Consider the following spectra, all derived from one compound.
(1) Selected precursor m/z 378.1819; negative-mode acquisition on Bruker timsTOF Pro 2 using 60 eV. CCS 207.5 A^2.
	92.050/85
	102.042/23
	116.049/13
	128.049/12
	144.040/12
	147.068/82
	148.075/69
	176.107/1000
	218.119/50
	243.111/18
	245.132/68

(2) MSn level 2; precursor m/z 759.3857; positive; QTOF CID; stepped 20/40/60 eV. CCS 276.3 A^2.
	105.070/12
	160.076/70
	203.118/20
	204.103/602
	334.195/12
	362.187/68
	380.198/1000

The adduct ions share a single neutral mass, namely 379.1892 from 378.1819 as [M-H]-; 379.1892 from 759.3857 as [2M+H]+.
Formula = C22H25N3O3
Fragments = from the [2M+H]+ precursor, 380.198 C22H26N3O3+; 362.187 C22H24N3O2+; 204.103 C12H14NO2+; 160.076 C10H10NO+
Smiles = CCN(CC)C(=O)c1ccc(C(=O)NC2CCN(c3ccccc3)C2=O)cc1
